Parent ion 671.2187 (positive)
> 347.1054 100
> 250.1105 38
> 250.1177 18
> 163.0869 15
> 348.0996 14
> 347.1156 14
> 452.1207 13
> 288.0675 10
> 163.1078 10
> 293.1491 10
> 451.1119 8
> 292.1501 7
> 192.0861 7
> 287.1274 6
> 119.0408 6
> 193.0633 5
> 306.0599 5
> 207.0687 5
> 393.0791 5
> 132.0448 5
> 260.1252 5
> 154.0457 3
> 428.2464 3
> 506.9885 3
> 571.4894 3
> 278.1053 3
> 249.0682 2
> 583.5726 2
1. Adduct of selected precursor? [2M+Na]+
2. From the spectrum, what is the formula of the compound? C15H20N2O4S
3. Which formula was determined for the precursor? C30H40N4NaO8S2+
4. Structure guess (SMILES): CNC(=O)C(CC(C)C)NS(=O)(=O)c1cc2ccccc2o1
5. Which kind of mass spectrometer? Bruker timsTOF Pro 2
6. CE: 60 eV
7. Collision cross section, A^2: 248.1
